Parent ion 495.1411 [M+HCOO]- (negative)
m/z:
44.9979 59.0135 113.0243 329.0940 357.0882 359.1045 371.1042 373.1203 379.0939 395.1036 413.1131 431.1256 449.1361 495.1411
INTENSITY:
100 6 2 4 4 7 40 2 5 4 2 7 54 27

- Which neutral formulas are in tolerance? C17H36ClO5PS2 (-0.3 ppm), C17H27F4O7P (-0.3 ppm), C22H24F2N2O4S (+0.9 ppm), C14H24Cl2F4N8 (-1.8 ppm), C23H27ClO7 (-3.6 ppm); 140 CHNOPSFCl formulas within 5 ppm
- Give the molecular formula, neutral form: C23H27ClO7
- Any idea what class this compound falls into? Carbohydrates and carbohydrate conjugates
- Putative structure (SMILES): C1(c2ccc(Cl)c(Cc3ccc(OC4CCOC4)cc3)c2)OC(CO)C(O)C(O)C1O
- Compound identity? Empagliflozin
- Instrument: Orbitrap ID-X
- Energy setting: NCE 20
